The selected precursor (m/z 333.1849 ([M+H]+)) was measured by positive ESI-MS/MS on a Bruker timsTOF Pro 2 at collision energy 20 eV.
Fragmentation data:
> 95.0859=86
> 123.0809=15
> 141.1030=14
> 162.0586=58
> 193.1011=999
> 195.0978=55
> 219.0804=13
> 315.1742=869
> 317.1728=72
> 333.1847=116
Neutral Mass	332.1770
Formula	C15H28N2O4S
Fragments	315.1742 C15H27N2O3S+; 162.0586 C6H12NO2S+; 95.0859 C7H11+
Rdbe	3
Smiles	C1CC(N(C)C(=O)CC2(O)CCCCC2)CCN1S(C)(=O)=O
